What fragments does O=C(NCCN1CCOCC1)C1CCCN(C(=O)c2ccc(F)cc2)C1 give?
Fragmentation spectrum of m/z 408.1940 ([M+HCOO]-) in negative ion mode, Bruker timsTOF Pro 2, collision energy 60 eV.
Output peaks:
95.0298 100
98.0620 6
108.0470 5
110.0608 6
119.0280 5
138.0339 7
138.0375 8
159.0651 5
164.0500 24
171.0655 8
184.0808 6
185.0798 6
206.0932 9
206.1001 62
211.1458 9
247.1456 6
Collision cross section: 193.8
